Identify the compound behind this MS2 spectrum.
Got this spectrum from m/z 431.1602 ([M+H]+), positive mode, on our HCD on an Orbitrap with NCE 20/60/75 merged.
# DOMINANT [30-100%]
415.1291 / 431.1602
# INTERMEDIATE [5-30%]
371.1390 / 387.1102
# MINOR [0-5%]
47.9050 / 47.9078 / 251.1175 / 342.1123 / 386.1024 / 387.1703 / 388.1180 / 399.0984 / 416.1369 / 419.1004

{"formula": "C25H22N2O5", "smiles": "CN(C)c1ccc2c(c1)Oc1cc(N(C)C)ccc1C21OC(=O)c2cc(C(=O)O)ccc21"}
